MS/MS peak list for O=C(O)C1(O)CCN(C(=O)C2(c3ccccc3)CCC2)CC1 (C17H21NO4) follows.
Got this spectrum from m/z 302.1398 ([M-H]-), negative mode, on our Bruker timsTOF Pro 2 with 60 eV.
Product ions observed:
abundant (>30%)	69.034 [C4H5O-], 103.055 [C8H7-], 117.034 [C8H5O-], 146.062 [C9H8NO-], 158.061 [C10H8NO-]
less abundant (5-30%)	71.050 [C4H7O-], 77.041 [C6H5-], 80.050 [C5H6N-], 84.047 [C4H6NO-], 87.010 [C3H3O3-], 98.060 [C5H8NO-], 122.062 [C7H8NO-], 124.040 [C6H6NO2-], 274.113 [C15H16NO4-]
low abundance (<5%)	130.065 [C9H8N-]
